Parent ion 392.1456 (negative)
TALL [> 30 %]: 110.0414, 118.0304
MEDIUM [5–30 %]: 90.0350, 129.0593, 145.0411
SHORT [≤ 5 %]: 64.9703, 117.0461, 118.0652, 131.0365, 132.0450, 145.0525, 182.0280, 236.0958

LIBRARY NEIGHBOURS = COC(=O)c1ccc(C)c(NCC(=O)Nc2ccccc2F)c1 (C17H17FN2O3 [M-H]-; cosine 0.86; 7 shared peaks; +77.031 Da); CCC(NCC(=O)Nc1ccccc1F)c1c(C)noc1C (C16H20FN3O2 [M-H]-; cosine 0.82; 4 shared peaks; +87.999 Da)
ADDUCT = [M-H]-
FORMULA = C19H24FN3O3S
FRAGMENTS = 145.0411 C8H5N2O-, 118.0304 C7H4NO-, 110.0414 C6H5FN-, 90.0350 C6H4N-
RDBE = 9
SMILES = CCN(CC)S(=O)(=O)c1cc(NCC(=O)Nc2ccccc2F)ccc1C
INSTRUMENT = Bruker timsTOF Pro 2
COLLISION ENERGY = 60 eV
CCS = 192.0
